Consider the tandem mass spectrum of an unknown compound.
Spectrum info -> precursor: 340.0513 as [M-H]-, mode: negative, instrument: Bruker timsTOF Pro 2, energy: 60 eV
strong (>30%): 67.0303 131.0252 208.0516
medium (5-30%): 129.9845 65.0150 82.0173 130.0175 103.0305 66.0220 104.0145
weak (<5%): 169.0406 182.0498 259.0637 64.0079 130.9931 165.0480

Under [M-H]-, neutral M equals 340.0513 + 1.0073 = 341.0586 Da.
formula_candidates=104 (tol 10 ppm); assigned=C15H11N5O3S; error=+0.9 ppm; rdbe=13
With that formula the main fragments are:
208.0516 C12H6N3O-, loss of C3H4N2O2S
131.0252 C7H3N2O-, loss of C8H7N3O2S
103.0305 C6H3N2-, loss of C9H7N3O3S
67.0303 C3H3N2-, loss of C12H7N3O3S
66.0220 C3H2N2-, loss of C12H8N3O3S
65.0150 C3HN2-, loss of C12H9N3O3S
Putative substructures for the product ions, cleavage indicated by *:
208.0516 *Nc1ccc2nc(-c3ccccn3)oc2c1
131.0252 *Nc1ccc2nc(*)oc2c1
67.0303 *c1cn[nH]c1
66.0220 *c1cn[nH]c1
We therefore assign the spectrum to O=S(=O)(Nc1ccc2nc(-c3ccccn3)oc2c1)c1cn[nH]c1, a compound of formula C15H11N5O3S.
